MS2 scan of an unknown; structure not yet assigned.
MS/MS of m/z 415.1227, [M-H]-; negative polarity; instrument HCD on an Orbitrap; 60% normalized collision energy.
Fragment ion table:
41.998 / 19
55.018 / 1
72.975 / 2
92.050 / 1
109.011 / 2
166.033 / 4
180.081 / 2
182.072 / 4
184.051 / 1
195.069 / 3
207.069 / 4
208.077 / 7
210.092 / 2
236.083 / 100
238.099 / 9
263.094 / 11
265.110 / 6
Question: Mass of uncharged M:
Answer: 416.1307
Question: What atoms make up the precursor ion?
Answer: C23H19N4O2S-
Question: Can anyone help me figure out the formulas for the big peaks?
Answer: 265.110 C15H13N4O-, 263.094 C15H11N4O-, 238.099 C14H12N3O-, 236.083 C14H10N3O-, 182.072 C11H8N3-, 166.033 C8H8NOS-, 41.998 CNO-
Question: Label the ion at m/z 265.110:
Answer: C15H13N4O-
Question: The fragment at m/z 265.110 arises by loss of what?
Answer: C8H6OS
Question: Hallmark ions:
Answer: 41.998 = cyanate
Question: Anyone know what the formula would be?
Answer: C23H20N4O2S
Question: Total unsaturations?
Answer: 16
Question: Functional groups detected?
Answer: amide; thioether; benzene ring; pyrazole; pyrimidine
Question: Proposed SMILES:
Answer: O=C(CSc1ccccc1)N1CCc2nc3cc(-c4ccccc4)[nH]n3c(=O)c2C1
